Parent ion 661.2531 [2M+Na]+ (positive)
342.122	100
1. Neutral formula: C19H17N3O2
2. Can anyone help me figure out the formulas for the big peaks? 342.122 C19H17N3NaO2+
3. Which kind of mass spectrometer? Bruker timsTOF Pro 2
4. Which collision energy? 20 eV
5. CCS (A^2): 256.1
